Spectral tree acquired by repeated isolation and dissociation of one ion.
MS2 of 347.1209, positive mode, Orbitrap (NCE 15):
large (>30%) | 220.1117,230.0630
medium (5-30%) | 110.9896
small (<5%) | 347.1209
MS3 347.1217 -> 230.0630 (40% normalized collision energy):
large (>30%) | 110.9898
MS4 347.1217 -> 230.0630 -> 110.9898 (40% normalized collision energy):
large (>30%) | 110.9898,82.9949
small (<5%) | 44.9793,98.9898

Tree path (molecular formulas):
C21H19N2OS+ -(C8H7N)-> C13H12NOS+ -(C8H9N)-> C5H3OS+
adduct: [M+H]+
formula: C21H18N2OS
name: N-[2-(1H-indol-3-yl)-2-phenylethyl]thiophene-2-carboxamide
smiles: O=C(NCC(c1ccccc1)c1c[nH]c2ccccc12)c1cccs1
